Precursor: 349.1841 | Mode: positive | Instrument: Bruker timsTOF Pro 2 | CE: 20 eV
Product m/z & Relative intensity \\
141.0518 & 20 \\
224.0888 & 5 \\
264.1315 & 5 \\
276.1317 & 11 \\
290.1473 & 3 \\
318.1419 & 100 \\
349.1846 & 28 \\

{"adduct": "[M+H]+", "neutral_mass": "348.1762", "candidate_formulas": "C17H29FO4S (-0.7 ppm), C18H22F2N4O (+1.9 ppm), C17H27ClF2N2O (-3.4 ppm), C9H26ClFN8O3 (-9.2 ppm); 45 CHNOPSFCl formulas within 10 ppm", "formula": "C18H22F2N4O", "rdbe": "9", "name": "rac-(5R,6R)-5-{[2-(2,4-difluorophenyl)ethyl]amino}-1-methyl-6-(1-methyl-1H-pyrazol-5-yl)piperidin-2-one", "smiles": "CN1C(=O)CCC(NCCc2ccc(F)cc2F)C1c1ccnn1C"}
